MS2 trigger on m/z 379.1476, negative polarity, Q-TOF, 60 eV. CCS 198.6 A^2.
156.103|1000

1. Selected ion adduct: [M-H]-
2. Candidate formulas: C19H22F2N2O4 (+0.3 ppm), C20H26FO4P (-1.0 ppm), C13H27ClF2N2O6 (+6.1 ppm), C12H25N6O6P (-6.4 ppm), C17H21F5N2O2 (+6.7 ppm); 103 CHNOPSFCl formulas within 10 ppm
3. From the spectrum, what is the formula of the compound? C19H22F2N2O4
4. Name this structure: 3-{1-[1-(3,5-difluorophenyl)-2-oxopyrrolidine-3-carbonyl]piperidin-3-yl}propanoic acid
5. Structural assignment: O=C(O)CCC1CCCN(C(=O)C2CCN(c3cc(F)cc(F)c3)C2=O)C1
